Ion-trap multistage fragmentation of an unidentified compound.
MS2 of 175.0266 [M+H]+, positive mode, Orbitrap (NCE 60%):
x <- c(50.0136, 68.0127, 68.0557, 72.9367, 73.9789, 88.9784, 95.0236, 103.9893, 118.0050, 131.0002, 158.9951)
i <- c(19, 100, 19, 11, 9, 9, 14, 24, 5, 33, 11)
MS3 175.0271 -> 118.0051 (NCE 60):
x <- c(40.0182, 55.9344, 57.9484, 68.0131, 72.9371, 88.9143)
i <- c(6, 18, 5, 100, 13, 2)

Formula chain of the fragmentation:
C6H8ClN2O2+ -(C2H3NO)-> C4H5ClNO+
Chemical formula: C6H7ClN2O2. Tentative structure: COc1cc(Cl)nnc1OC. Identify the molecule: 6-CHLORO-3,4-DIMETHOXYPYRIDAZINE.
